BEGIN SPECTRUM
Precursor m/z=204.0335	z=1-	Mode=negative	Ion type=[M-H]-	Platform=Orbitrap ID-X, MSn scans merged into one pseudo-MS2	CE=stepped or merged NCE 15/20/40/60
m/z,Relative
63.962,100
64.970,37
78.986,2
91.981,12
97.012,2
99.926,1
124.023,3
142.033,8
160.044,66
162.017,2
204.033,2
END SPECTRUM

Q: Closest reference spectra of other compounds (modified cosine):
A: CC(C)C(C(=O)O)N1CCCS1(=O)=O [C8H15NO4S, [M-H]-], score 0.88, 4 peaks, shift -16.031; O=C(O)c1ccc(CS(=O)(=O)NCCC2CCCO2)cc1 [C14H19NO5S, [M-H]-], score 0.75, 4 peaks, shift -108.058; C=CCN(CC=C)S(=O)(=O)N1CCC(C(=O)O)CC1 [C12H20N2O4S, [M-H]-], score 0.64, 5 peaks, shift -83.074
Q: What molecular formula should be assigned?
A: C7H11NO4S
Q: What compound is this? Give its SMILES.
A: OC(=O)C1C2CCCN(C2)S1(=O)=O
